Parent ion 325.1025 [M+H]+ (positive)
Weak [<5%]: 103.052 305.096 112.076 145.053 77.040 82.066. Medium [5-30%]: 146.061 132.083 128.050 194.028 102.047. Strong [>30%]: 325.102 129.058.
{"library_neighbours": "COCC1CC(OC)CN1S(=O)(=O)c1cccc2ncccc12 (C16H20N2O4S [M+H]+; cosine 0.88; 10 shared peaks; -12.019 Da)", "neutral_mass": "324.0944", "candidate_formulas": "C9H17ClN6O5 (+1.0 ppm), C15H17FN2O3S (+2.6 ppm), C10H13ClN10O (-3.1 ppm), C13H19F3N2S2 (+3.2 ppm); 77 CHNOPSFCl formulas within 10 ppm", "formula": "C15H17FN2O3S", "groups": "alcohol; sulfonamide; benzene ring; pyridine; piperidine", "smiles": "O=S(=O)(c1cccc2ncccc12)N1CCCC(F)(CO)C1", "instrument": "Bruker timsTOF Pro 2", "collision_energy": "20/40/60 eV combined", "ccs": "169.3"}
